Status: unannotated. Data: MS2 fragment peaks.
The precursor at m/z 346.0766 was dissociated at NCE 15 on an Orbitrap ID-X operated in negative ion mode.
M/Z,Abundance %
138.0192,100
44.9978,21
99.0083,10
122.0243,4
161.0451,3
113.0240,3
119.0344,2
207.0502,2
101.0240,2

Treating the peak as [M+HCOO]- leaves a neutral of 346.0766 - 44.9982 = 301.0784 Da.
The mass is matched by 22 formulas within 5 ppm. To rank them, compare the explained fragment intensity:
C11H10F3N5O2 -0.9 ppm, 100%
C12H15NO8 -4.5 ppm, 100%
C8H11F4N5O3 -4.7 ppm, 100%
C13H16FNO4S 0.0 ppm, 99%
C16H15NO3S +3.8 ppm, 99%
Coverage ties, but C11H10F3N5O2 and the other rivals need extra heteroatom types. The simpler C12H15NO8 is right (-4.5 ppm; RDBE 6).
Key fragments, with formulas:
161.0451 C6H9O5-, loss of C7H7NO5
138.0192 C6H4NO3-, loss of C7H12O7
122.0243 C6H4NO2-, loss of C7H12O8
113.0240 C5H5O3-, loss of C8H11NO7; hexuronic-acid or hexose ring fragment
99.0083 C4H3O3-, loss of C9H13NO7
44.9978 CHO2-, loss of C12H15NO8
Parts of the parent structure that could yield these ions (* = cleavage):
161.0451 *C1OC(CO)C(O)C(O)C1O
138.0192 *Oc1ccccc1[N+](=O)[O-]
122.0243 *c1ccccc1[N+](=O)[O-]
Superclass/class: Organic oxygen compounds > Organooxygen compounds > Carbohydrates and carbohydrate conjugates
The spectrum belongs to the C12H15NO8 compound O=[N+]([O-])c1ccccc1OC1OC(CO)C(O)C(O)C1O.
Because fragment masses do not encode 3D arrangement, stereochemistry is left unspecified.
